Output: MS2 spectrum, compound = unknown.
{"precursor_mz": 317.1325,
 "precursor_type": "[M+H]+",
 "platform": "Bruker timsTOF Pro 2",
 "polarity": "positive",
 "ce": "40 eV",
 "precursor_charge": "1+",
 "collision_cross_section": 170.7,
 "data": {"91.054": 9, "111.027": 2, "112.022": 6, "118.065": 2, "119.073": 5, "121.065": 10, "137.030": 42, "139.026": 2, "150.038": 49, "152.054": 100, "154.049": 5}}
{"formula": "C17H20N2O2S", "smiles": "c1(CC(=O)NC(c2nc(C)cs2)C2CC2)ccccc1OC", "name": "N-[cyclopropyl(4-methyl-1,3-thiazol-2-yl)methyl]-2-(2-methoxyphenyl)acetamide"}
